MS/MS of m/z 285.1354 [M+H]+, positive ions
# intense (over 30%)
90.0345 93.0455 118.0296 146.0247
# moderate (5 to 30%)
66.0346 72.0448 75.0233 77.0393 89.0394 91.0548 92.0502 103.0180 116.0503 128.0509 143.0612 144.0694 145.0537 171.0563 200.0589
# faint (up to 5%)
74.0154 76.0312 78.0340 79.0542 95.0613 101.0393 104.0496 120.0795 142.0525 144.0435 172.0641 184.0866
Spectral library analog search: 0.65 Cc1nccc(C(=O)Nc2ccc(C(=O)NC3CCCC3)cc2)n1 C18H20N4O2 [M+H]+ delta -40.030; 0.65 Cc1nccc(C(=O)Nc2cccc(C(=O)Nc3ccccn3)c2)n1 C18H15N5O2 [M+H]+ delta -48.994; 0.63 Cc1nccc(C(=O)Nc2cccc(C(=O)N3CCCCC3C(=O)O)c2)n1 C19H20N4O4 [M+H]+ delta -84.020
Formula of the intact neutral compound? C15H16N4O2
Which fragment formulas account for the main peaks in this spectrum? 146.0247 C8H4NO2+; 118.0296 C7H4NO+; 93.0455 C5H5N2+; 90.0345 C6H4N+; 72.0448 C3H6NO+
Can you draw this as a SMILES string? Cc1nccc(C(=O)Nc2cccc(C(=O)N(C)C)c2)n1
Instrument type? Bruker timsTOF Pro 2
CE: 60 eV
Collision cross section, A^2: 172.2
